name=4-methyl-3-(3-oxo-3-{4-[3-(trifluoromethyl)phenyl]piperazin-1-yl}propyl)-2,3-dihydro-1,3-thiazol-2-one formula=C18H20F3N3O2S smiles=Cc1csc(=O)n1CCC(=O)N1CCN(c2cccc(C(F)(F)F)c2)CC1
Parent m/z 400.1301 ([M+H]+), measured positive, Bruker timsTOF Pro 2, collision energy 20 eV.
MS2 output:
msms <- data.frame(mass = c(170.028, 172.025, 285.121, 400.131),
  ab = c(1000, 54, 56, 444),
  ion = c("C7H8NO2S+", NA, "C14H16F3N2O+", "C18H21F3N3O2S+"))
Collision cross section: 183.6
